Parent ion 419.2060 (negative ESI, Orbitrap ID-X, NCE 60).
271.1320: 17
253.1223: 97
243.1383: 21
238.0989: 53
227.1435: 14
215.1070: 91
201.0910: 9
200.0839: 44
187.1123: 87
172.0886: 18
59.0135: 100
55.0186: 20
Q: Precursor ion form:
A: [M-H]-
Q: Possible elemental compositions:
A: C12H25F5N10O (0.0 ppm), C22H27F3N4O (-1.0 ppm), C23H32O7 (-3.6 ppm), C15H34ClFN4O6 (-4.3 ppm), C22H33ClN4S (+4.4 ppm); 52 CHNOPSFCl formulas within 5 ppm
Q: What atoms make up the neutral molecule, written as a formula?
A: C23H32O7
Q: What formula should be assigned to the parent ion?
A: C23H31O7-
Q: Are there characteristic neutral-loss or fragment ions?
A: 59.0135 = acetate or sugar cross-ring ion
Q: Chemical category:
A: Lipids and lipid-like molecules > Prenol lipids > Diterpenoids
Q: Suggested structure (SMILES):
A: COC(=O)C1(C)CCC(O)C2(C)c3c(O)cc(C(C)C)cc3C(O)C(OC(C)=O)C12
